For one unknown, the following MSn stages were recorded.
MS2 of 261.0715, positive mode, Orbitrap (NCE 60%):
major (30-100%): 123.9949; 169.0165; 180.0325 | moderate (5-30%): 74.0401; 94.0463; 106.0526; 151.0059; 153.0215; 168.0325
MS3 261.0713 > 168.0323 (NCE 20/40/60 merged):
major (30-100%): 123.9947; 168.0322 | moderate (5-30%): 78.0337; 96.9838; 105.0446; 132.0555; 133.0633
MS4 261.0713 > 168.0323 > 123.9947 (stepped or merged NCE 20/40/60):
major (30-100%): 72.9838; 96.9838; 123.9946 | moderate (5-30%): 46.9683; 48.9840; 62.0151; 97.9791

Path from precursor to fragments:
C10H12ClF2N4+ -(C3H5F2N)-> C7H7ClN3+ -(CH4N2)-> C6H3ClN+
Q: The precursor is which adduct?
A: [M+H]+
Q: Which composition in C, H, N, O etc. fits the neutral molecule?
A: C10H11ClF2N4
Q: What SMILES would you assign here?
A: Cc1nc(NCC(F)(F)CN)c(Cl)cc1C#N
